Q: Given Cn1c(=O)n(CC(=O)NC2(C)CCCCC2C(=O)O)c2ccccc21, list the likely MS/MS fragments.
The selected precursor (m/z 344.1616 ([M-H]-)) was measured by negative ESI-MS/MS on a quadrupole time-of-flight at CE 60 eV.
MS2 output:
# mid-size peaks (5-30%)
131.0614 132.0328
# big peaks (30-100%)
147.0562 156.1027
Collision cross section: 177.4
